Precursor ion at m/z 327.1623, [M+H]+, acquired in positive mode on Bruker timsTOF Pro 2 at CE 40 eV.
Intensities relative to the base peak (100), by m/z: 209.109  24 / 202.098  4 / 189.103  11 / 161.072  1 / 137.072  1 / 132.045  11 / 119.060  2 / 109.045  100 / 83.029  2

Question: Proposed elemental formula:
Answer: C18H19FN4O
Question: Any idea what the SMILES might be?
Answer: O=C(NCCCn1cnc2ccccc21)NCc1ccc(F)cc1
